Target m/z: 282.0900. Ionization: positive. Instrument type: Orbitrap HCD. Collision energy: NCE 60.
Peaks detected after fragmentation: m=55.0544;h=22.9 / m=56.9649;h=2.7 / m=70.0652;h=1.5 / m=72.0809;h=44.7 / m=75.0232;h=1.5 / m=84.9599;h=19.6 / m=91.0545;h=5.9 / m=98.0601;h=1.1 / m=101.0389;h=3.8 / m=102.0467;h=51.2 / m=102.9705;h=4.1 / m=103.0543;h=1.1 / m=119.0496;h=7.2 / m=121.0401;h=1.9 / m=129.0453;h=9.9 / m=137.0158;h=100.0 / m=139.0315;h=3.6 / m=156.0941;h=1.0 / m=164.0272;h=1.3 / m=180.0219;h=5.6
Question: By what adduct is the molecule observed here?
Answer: [M+H]+
Question: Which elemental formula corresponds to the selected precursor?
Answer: C14H17ClNO3+
Question: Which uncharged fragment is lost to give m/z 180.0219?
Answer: C5H10O2
Question: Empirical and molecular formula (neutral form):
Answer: C14H16ClNO3
Question: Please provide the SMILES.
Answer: CC(C)C(NC(=O)C1Cc2ccc(Cl)cc21)C(=O)O
